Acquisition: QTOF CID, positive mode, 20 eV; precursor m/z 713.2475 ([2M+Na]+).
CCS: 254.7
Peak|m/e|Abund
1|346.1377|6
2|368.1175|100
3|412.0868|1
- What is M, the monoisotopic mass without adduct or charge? 345.1289
- Formula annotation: C18H17F2N3O2
